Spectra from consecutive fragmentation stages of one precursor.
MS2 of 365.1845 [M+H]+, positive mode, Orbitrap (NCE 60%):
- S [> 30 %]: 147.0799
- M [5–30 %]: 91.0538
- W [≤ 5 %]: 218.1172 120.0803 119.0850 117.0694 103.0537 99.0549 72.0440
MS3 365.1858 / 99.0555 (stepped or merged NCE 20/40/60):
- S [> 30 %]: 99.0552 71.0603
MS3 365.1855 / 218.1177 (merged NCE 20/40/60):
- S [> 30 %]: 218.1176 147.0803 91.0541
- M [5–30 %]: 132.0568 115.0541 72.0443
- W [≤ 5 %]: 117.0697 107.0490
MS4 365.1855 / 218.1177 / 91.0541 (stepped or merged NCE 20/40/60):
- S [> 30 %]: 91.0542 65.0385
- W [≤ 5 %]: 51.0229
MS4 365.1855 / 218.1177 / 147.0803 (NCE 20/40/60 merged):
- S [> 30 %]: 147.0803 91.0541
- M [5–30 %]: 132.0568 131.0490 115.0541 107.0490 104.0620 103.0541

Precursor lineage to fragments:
C22H25N2O3+, minus C18H18O2 gives C4H7N2O+
C22H25N2O3+, minus C9H9NO gives C13H16NO2+, minus C6H9NO2 gives C7H7+
C22H25N2O3+, minus C9H9NO gives C13H16NO2+, minus C3H5NO gives C10H11O+
formula: C22H24N2O3
smiles: c1cccc(C)c1C1C(=O)NCCN1C(=O)C1CCc2ccc(OC)cc21
